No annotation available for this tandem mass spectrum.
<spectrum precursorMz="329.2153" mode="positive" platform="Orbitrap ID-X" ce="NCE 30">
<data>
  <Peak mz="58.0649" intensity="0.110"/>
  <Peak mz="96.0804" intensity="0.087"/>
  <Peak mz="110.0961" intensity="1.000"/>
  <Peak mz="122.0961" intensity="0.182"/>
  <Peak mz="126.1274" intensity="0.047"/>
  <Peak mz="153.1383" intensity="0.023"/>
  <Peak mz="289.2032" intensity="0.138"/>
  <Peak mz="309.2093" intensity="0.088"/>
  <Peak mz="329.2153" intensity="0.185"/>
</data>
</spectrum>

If [M+H]+ is correct, the neutral compound is 329.2153 - 1.0073 = 328.2080 Da.
Taking C16H26F2N4O from the 8 candidates at 5 ppm (+1.7 ppm error, RDBE 5).
Major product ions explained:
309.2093 C16H26FN4O+, loss of hydrogen fluoride (FH)
289.2032 C16H25N4O+, loss of F2H2
122.0961 C8H12N+, loss of C8H15F2N3O
110.0961 C7H12N+, loss of C9H15F2N3O
58.0649 C3H8N+, loss of C13H19F2N3O
In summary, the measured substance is Cc1nn(C(F)F)c(C)c1CC(=O)NCCC1CCN(C)CC1, of composition C16H26F2N4O.
